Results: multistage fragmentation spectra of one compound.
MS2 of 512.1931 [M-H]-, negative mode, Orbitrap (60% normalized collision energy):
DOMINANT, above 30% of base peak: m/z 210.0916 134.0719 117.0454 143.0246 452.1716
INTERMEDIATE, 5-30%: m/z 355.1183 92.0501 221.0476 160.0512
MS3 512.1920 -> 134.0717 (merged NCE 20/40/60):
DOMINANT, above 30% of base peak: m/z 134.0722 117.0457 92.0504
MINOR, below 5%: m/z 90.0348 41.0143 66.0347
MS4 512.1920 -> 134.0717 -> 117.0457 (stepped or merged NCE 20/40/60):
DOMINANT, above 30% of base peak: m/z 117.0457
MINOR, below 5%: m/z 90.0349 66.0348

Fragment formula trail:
C28H26N5O5- -(C21H18N2O5)-> C7H8N3- -(H3N)-> C7H5N2-
formula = C28H27N5O5
class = Benzenoids > Benzene and substituted derivatives > Anilides
smiles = C=Cc1cc(C(=O)Nc2ccc(C(=N)N)cc2)c(-c2ccc(C(=O)NCC3CC3)nc2C(=O)O)cc1OC
name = Avoralstat
